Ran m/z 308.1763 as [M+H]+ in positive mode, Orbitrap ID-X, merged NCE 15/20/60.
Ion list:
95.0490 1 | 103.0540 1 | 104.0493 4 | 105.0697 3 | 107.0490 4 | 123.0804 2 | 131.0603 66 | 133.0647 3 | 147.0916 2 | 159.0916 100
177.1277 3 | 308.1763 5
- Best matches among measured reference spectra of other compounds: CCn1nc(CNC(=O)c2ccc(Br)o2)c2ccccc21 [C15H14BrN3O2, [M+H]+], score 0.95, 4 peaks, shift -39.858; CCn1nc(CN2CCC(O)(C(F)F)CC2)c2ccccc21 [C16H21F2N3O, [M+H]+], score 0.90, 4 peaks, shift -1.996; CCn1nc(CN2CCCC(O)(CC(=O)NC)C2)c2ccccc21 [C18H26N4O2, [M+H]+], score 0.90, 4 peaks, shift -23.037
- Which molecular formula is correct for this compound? C19H21N3O
- What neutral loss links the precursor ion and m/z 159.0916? C9H11NO
- Top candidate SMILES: c1c(C)cc(C)cc1C(=O)NCc1nn(CC)c2ccccc12
- Proper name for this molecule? N-[(1-ethyl-1H-indazol-3-yl)methyl]-3,5-dimethylbenzamide
